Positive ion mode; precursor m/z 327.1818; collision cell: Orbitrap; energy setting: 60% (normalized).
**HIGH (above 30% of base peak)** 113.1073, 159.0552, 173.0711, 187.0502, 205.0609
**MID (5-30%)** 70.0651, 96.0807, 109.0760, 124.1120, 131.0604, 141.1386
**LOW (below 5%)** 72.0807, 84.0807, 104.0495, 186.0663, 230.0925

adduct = [M+H]+
candidate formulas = C10H24ClFN8O (-0.1 ppm), C18H22N4O2 (+0.8 ppm), C13H25F3N4S (-2.1 ppm), C12H28Cl2N6 (-2.2 ppm), C15H26ClF3N2 (+2.6 ppm); 17 CHNOPSFCl formulas within 5 ppm
formula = C18H22N4O2
fragments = 187.0502 C10H7N2O2+; 159.0552 C9H7N2O+; 141.1386 C8H17N2+; 113.1073 C6H13N2+; 70.0651 C4H8N+
smiles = Cc1ccc2c(=O)c(C(=O)N3CCC(N4CCCC4)C3)c[nH]c2n1
